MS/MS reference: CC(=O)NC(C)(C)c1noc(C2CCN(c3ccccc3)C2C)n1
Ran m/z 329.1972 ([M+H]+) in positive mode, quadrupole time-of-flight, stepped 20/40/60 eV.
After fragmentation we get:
<peak mz="69.0339" i="7"/> = C4H5O+; <peak mz="100.0760" i="7"/> = C5H10NO+; <peak mz="120.0811" i="18"/> = C8H10N+; <peak mz="143.0734" i="8"/> = C10H9N+; <peak mz="151.0870" i="9"/> = C8H11N2O+; <peak mz="158.0969" i="9"/> = C11H12N+; <peak mz="160.1124" i="11"/> = C11H14N+; <peak mz="186.0918" i="63"/>; <peak mz="188.1073" i="29"/>; <peak mz="230.1295" i="30"/> = C13H16N3O+; <peak mz="270.1607" i="7"/> = C16H20N3O+; <peak mz="329.1981" i="100"/> = C18H25N4O2+
